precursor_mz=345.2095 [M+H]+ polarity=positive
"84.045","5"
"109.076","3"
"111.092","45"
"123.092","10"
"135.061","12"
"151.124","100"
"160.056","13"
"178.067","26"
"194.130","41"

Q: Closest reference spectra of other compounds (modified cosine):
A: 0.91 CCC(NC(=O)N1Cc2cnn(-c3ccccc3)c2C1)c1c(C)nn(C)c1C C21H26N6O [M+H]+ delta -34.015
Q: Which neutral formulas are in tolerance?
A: C11H27ClF2N8 (+2.0 ppm), C19H25FN4O (+2.9 ppm), C19H28N4S (-3.6 ppm), C15H31ClF2N2O2 (-5.8 ppm); 30 CHNOPSFCl formulas within 10 ppm
Q: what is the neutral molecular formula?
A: C19H25FN4O
Q: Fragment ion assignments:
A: 194.130 C10H16N3O+; 178.067 C10H9FNO+; 111.092 C6H11N2+
Q: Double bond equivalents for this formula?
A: 9
Q: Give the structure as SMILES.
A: C(=O)(NC(CC)c1c(C)nn(C)c1C)N1CCc2cc(F)ccc2C1
Q: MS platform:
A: Bruker timsTOF Pro 2
Q: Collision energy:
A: 40 eV
Q: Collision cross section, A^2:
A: 186.9
